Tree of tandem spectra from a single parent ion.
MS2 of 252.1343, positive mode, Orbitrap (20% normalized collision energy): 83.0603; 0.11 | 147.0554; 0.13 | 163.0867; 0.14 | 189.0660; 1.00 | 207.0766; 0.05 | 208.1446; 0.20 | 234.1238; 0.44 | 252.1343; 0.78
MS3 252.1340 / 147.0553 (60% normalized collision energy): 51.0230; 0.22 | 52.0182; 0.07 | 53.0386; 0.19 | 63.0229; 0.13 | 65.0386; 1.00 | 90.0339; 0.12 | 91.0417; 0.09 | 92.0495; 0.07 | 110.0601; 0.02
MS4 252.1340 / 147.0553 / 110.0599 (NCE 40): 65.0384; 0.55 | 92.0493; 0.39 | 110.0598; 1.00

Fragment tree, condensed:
C12H18N3O3+, minus C4H11NO2 gives C8H7N2O+
Adduct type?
[M+H]+
Give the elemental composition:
C12H17N3O3
Annotation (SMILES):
CCN1C(=O)CCC(C(=O)O)C1c1ccnn1C
